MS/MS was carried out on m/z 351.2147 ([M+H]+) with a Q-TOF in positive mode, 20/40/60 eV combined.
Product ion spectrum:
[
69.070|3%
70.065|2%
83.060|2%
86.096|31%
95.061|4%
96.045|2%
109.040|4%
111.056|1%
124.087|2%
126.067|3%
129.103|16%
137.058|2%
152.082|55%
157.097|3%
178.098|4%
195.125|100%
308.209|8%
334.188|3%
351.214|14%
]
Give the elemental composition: C16H26N6O3. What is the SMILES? COc1ccnc(N2CCN(C(=O)C(NC(N)=O)C(C)(C)C)CC2)n1.
